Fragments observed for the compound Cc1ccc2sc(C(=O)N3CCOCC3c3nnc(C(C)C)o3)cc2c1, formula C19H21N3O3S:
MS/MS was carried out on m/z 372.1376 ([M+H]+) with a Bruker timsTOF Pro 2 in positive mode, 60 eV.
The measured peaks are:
strong (>30%): 103.055 147.027 [C9H7S+] 175.022 [C10H7OS+]
weak (<5%): 77.039 [C6H5+] 121.011
Ion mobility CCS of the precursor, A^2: 192.9
